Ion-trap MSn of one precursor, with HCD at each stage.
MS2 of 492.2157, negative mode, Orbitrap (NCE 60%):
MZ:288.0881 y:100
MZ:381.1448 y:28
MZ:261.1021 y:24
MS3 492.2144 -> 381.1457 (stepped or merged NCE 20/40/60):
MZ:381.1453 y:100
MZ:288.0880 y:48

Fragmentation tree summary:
C28H26N7O2- -(C6H9NO)-> C22H17N6O-
What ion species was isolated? [M-H]-. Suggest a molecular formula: C28H27N7O2. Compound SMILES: CN(C)CC=CC(=O)Nc1cccc(C(=O)Nc2ccc(Nc3nccc(-c4cccnc4)n3)cc2)c1. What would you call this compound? JNK-IN-7.
